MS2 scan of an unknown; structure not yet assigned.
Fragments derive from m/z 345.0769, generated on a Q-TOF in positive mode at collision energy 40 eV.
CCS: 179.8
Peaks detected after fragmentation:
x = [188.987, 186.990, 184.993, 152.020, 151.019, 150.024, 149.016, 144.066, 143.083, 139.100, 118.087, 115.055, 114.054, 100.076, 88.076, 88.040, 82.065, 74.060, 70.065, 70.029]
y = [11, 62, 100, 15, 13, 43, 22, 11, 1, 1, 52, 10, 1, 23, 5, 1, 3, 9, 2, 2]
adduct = [M+H]+
neutral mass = 344.0694
precursor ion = C15H19Cl2N2O3+
fragments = 184.993 C9H7Cl2+; 150.024 C9H7Cl+; 118.087 C5H12NO2+
diagnostic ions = 100.076 = methylene-morpholinium
formula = C15H18Cl2N2O3
rdbe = 7
groups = alcohol; urea; benzene ring; morpholine; aryl chloride
smiles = O=C(NC1CCc2c1ccc(Cl)c2Cl)N1CCOC(CO)C1
